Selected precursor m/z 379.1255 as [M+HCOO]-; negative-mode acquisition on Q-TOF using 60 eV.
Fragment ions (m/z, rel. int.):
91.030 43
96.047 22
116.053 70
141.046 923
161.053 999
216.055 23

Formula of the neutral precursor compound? C16H19FN4OS
Give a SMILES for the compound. O=C(NCc1ccc(-n2ccnc2)c(F)c1)NC1CCSCC1
